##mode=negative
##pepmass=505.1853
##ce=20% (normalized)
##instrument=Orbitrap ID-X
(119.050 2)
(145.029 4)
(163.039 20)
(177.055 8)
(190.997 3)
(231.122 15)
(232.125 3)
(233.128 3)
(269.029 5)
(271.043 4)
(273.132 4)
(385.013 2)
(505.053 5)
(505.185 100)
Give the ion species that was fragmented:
[M-H]-
Molecule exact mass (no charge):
506.1941
Composition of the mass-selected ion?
C29H29O8-
Which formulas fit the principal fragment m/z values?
177.055 C10H9O3-; 163.039 C9H7O3-; 145.029 C9H5O2-
Annotate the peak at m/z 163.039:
C9H7O3-
Which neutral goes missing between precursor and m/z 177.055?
C19H20O5
Can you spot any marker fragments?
163.039 = coumarate
Which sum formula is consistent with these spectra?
C29H30O8
Ring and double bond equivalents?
15
Class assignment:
Lignans, neolignans and related compounds > Furanoid lignans > Tetrahydrofuran lignans
Biosynthetic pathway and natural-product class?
Shikimates and Phenylpropanoids / Lignans
List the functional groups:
ester; phenol; methoxy; benzene ring
Annotation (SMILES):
COc1cc(CC2COC(c3ccc(O)c(OC)c3)C2COC(=O)C=Cc2ccc(O)cc2)ccc1O
Chemical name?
Lariciresinol p-coumarate
Organism(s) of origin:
Larix gmelinii
